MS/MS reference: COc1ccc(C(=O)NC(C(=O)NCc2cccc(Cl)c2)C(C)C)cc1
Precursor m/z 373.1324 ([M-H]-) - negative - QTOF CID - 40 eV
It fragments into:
[[120.0217]=100; [217.0741]=90; [195.0333]=85 [C9H8ClN2O-]; [222.0207]=69; [176.0718]=50 [C10H10NO2-]; [150.0565]=46 [C8H8NO2-]; [190.0864]=41 [C11H12NO2-]; [175.0263]=38; [107.0501]=32 [C7H7O-]; [202.0504]=26 [C11H8NO3-]; [92.0272]=26; [373.1330]=23 [C20H22ClN2O3-]; [265.0751]=22 [C13H14ClN2O2-]; [93.0337]=21 [C6H5O-]; [297.0426]=19 [C16H10ClN2O2-]; [148.0396]=15 [C8H6NO2-]; [315.0522]=15 [C16H12ClN2O3-]; [215.0814]=12 [C12H11N2O2-]; [97.0037]=11; [206.1180]=9 [C12H16NO2-]]
Collision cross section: 194.9
